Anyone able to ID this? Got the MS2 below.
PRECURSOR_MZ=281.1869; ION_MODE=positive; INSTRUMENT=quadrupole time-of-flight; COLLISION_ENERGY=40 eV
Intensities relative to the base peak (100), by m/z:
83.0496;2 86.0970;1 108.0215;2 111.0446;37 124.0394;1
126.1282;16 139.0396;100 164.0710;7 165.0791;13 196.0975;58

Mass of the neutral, [M+H]+ basis: 281.1869 - 1.0073 = 280.1796 Da
With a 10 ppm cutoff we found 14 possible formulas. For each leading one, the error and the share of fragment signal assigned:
C15H24N2O3 +3.3 ppm, 100%
C13H26F2N2S +4.1 ppm, 74%
C10H25ClN6O +6.4 ppm, 42%
C9H25N6O2P +7.0 ppm, 14%
C8H21FN8O2 +8.8 ppm, 17%
Anyone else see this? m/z 111.0446 fits C6H7O2+ from C15H24N2O3 but nothing from C13H26F2N2S.
Top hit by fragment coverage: C15H24N2O3 [+3.3 ppm, RDBE 5]
So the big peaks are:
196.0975 C10H14NO3+, loss of piperidine (C5H11N)
165.0791 C9H11NO2+, loss of C6H14NO
139.0396 C7H7O3+, loss of C8H18N2
126.1282 C8H16N+, loss of C7H9NO3
111.0446 C6H7O2+, loss of C9H18N2O
Product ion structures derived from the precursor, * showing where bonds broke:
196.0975 *CC(C)NC(=O)c1ccc(COC)o1
165.0791 *Cc1ccc(C(=O)NC(C)C*)o1
139.0396 *C(=O)c1ccc(COC)o1
126.1282 *C(C)CN1CCCCC1
The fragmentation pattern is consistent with COCc1ccc(C(=O)NC(C)CN2CCCCC2)o1, formula C15H24N2O3.
